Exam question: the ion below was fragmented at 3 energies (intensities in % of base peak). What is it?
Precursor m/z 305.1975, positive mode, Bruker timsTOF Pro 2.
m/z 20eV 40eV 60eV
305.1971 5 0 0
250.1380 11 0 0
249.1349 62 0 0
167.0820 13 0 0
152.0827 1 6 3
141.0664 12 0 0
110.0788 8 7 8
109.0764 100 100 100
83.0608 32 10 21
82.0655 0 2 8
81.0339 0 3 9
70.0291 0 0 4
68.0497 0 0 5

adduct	[M+H]+
fragments	249.1349 C12H17N4O2+, 167.0820 C8H11N2O2+, 141.0664 C6H9N2O2+, 109.0764 C6H9N2+, 83.0608 C4H7N2+
formula	C16H24N4O2
smiles	Cc1nn(C(C)(C)C)cc1C(C)NC(=O)NCc1ccco1
